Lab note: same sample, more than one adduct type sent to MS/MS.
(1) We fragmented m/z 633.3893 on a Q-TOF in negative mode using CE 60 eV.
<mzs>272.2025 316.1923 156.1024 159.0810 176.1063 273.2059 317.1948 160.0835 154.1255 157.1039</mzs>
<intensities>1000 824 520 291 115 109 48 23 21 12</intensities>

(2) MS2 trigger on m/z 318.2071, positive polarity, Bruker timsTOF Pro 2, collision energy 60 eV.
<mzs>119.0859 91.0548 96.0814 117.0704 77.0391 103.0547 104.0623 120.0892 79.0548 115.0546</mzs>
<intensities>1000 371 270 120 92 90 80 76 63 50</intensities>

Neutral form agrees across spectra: 317.1983 from 633.3893 as [2M-H]-, 317.1998 from 318.2071 as [M+H]+.
Composition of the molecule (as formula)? C19H27NO3. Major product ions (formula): from the [2M-H]- precursor, 316.1923 C19H26NO3-; 272.2025 C18H26NO-; 176.1063 C11H14NO-; 159.0810 C11H11O-; 156.1024 C8H14NO2-. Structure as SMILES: Cc1ccc(CCC(=O)N2CCCC(CC(=O)O)CC2)c(C)c1.
